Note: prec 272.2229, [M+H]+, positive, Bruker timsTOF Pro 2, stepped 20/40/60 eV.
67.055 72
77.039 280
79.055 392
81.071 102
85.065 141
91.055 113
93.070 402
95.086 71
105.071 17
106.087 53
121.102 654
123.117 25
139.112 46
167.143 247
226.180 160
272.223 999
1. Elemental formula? C15H29NO3
2. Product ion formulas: 121.102 C9H13+; 93.070 C7H9+; 79.055 C6H7+
3. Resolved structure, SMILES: CCOC1CC(NCC(O)COC)C12CCCCC2
